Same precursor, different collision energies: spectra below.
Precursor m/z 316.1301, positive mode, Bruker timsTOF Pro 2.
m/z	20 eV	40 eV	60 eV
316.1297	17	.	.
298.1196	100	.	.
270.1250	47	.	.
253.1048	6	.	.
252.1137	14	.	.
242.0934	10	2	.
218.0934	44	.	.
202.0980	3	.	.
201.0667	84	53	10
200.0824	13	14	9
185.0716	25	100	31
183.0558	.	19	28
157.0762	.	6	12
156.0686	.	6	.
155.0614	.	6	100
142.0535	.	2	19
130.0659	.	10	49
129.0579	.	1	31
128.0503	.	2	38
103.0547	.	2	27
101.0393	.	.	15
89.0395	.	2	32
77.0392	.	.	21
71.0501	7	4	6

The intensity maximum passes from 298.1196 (C16H16N3O3+) at low energy to 155.0614 (C10H7N2+) at high energy.
1. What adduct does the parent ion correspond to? [M+H]+
2. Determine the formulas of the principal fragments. 298.1196 C16H16N3O3+, 270.1250 C15H16N3O2+, 252.1137 C15H14N3O+, 242.0934 C13H12N3O2+, 218.0934 C11H12N3O2+, 201.0667 C11H9N2O2+, 200.0824 C11H10N3O+, 185.0716 C11H9N2O+
3. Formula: C16H17N3O4
4. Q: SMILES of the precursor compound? O=C(O)c1ccn(-c2cccc(CNC(=O)C3CCCO3)c2)n1
